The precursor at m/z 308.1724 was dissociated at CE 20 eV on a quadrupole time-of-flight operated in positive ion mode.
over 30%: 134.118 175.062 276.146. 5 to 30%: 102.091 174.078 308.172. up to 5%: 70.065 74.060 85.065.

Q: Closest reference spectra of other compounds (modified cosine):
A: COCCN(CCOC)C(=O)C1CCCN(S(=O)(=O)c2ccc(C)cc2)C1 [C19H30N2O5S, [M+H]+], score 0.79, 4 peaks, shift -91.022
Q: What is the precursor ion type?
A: [M+H]+
Q: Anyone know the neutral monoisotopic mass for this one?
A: 307.1644
Q: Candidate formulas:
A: C14H21N5O3 (+2.2 ppm), C14H29NO2S2 (+3.8 ppm), C9H21F4N5O2 (+6.5 ppm), C14H21F4N3 (-6.6 ppm); 14 CHNOPSFCl formulas within 10 ppm
Q: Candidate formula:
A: C14H21N5O3
Q: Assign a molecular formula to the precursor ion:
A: C14H22N5O3+
Q: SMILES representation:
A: O(C)CCC(COC)NC(=O)c1c[nH]nc1-c1cnn(C)c1
